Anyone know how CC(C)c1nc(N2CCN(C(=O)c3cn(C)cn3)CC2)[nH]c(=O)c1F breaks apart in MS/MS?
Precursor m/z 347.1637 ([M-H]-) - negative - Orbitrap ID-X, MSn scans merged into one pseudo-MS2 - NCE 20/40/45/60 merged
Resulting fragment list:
  m/z (Th)     Height
=====================
   40.0191          3
   41.9983         45
   67.0301         57
   93.0457          3
   99.0198          2
  117.0458         10
  124.0510         26
  161.0354          9
  177.0537          3
  178.0618          6
  194.0732          4
  196.0890        100
  206.0733          3
  222.1047         69
  347.1630         84
